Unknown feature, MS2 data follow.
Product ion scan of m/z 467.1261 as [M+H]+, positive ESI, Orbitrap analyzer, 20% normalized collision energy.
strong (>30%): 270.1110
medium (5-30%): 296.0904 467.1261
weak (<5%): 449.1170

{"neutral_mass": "466.1174", "precursor_ion": "C22H22F3N2O4S+", "fragments": "270.1110 C14H15F3NO+", "formula": "C22H21F3N2O4S", "rdbe": "12", "class": "Benzenoids > Benzene and substituted derivatives > Anilides", "groups": "amide, sulfone, alcohol, benzene ring, trifluoromethyl", "smiles": "c1c(C(=O)Nc2ccc(S(C)(=O)=O)cc2)c(C)c(-c2ccccc2C(F)(F)F)n1CCO", "name": "Esaxerenone"}
